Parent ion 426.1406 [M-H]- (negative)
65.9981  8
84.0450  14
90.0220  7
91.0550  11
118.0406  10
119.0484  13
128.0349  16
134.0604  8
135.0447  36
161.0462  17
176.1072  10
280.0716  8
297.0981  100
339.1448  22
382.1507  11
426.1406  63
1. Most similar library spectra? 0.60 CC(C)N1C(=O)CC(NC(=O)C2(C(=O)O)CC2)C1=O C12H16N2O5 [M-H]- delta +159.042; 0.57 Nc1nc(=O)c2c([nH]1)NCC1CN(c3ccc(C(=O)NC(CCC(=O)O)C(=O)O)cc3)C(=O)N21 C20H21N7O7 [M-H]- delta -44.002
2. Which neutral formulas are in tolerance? C12H24F2N9O2PS (-0.1 ppm), C11H28F2N5O6PS (+3.0 ppm), C20H21N5O6 (-3.1 ppm), C13H27ClN7O5P (-4.9 ppm); 86 CHNOPSFCl formulas within 5 ppm
3. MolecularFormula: C20H21N5O6
4. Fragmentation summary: 339.1448 C18H19N4O3-, 128.0349 C5H6NO3-, 84.0450 C4H6NO-
5. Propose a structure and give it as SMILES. Nc1nc(=O)c2c(CCc3ccc(C(=O)NC(CCC(=O)O)C(=O)O)cc3)c[nH]c2[nH]1
6. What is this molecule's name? (2S)-2-[[4-[2-(4-hydroxy-2-imino-1,7-dihydropyrrolo[2,3-d]pyrimidin-5-yl)ethyl]benzoyl]amino]pentanedioic acid
7. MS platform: Orbitrap ID-X, MSn scans merged into one pseudo-MS2
8. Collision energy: merged NCE 20/30/40/60
